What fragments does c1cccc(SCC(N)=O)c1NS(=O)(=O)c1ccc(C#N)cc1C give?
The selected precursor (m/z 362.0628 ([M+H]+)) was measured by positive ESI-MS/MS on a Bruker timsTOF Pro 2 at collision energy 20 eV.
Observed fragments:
strong (>30%): 93.0574 165.0249 182.0517
medium (5-30%): 184.0475
weak (<5%): 149.0717 167.0207 345.0346 362.0625
